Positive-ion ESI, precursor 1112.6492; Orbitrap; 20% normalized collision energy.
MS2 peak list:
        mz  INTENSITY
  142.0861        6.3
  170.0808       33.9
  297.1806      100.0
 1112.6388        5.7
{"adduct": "[M+H]+", "formula": "C57H89N7O15", "name": "Didemnin B", "smiles": "CCC(C)C1NC(=O)C(NC(=O)C(CC(C)C)N(C)C(=O)C2CCCN2C(=O)C(C)O)C(C)OC(=O)C(Cc2ccc(OC)cc2)N(C)C(=O)C2CCCN2C(=O)C(CC(C)C)NC(=O)C(C)C(=O)C(C(C)C)OC(=O)CC1O", "main_genus": "Trididemnum"}
